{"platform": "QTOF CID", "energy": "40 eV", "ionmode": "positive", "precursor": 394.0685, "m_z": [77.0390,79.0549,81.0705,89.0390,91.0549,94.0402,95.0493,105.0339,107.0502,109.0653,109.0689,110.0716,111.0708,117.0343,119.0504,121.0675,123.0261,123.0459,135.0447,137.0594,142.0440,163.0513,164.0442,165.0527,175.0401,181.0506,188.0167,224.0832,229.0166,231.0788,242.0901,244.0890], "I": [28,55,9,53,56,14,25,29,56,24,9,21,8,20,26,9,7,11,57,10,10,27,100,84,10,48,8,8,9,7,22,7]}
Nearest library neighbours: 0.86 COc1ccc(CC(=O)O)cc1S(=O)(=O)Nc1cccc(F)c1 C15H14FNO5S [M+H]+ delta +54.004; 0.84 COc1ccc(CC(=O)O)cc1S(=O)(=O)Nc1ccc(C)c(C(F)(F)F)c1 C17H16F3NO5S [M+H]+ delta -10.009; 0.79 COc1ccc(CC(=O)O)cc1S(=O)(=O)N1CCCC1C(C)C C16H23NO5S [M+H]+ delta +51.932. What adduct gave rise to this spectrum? [M+H]+. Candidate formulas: C9H13Cl2F4N9 (+1.3 ppm), C14H14F3N3O5S (+1.5 ppm), C9H19Cl2FN7O3P (-9.1 ppm); 188 CHNOPSFCl formulas within 10 ppm. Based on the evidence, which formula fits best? C14H14F3N3O5S. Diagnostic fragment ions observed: 77.0390 = phenyl. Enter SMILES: COc1ccc(CC(=O)O)cc1S(=O)(=O)Nc1cn(C)nc1C(F)(F)F.
